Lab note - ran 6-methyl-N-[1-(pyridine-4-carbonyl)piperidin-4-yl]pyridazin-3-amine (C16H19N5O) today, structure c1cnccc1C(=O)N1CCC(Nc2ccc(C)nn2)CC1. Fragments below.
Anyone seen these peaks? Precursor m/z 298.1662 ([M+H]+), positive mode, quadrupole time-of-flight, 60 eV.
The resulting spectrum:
DOMINANT: 78.0344 [C5H4N+] 106.0295 [C6H4NO+]
INTERMEDIATE: 93.0453 [C5H5N2+] 110.0717 [C5H8N3+]
MINOR: 135.0559 [C7H7N2O+]
